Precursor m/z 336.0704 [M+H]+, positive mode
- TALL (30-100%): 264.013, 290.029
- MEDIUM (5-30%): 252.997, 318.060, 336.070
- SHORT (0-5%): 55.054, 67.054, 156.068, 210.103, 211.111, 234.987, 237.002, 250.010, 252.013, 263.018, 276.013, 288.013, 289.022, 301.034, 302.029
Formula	C15H18BrN3O
Fragments	318.060 C15H17BrN3+, 290.029 C13H13BrN3+, 264.013 C11H11BrN3+
Rdbe	8
Smiles	Cc1nc2nc(N3CCC(O)CC3)ccc2c(C)c1Br
Name	1-(6-bromo-5,7-dimethyl-1,8-naphthyridin-2-yl)piperidin-4-ol
Instrument	Orbitrap ID-X
Collision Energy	60% (normalized)
